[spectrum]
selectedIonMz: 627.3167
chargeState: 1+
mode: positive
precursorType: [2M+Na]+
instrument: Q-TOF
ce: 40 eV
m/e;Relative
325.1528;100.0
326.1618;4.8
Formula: C17H22N2O3
Rdbe: 8
